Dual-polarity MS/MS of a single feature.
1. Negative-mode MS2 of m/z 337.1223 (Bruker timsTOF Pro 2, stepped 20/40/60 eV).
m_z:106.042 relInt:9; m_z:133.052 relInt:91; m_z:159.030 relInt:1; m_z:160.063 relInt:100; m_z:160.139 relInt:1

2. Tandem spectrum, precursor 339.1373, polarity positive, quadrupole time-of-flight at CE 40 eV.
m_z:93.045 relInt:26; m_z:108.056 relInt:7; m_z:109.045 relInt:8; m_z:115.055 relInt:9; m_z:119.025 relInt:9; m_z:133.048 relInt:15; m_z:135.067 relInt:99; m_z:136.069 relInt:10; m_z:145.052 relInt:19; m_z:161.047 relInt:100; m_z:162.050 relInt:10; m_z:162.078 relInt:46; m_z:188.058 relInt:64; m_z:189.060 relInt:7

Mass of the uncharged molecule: 338.1296 from 337.1223 as [M-H]-; 338.1300 from 339.1373 as [M+H]+.
Question: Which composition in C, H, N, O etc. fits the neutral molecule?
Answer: C17H15FN6O
Question: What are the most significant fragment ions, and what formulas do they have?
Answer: from the [M-H]- precursor, 160.063 C7H6N5-
Question: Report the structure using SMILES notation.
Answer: O=C(Nc1cccnc1-n1cncn1)NC1CC1c1ccc(F)cc1
